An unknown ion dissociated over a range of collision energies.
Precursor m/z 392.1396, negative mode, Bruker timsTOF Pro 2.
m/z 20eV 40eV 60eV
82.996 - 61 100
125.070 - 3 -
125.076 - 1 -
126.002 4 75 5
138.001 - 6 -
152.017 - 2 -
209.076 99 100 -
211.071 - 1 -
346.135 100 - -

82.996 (C4H3S-) becomes the base peak at high energy, while 346.135 (C16H20N5O2S-) holds that role at low energy.
1. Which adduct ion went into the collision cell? [M+HCOO]-
2. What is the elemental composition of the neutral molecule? C16H21N5O2S
3. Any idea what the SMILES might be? O=C(NCCn1ccnc1)N1CCCN(C(=O)c2ccsc2)CC1
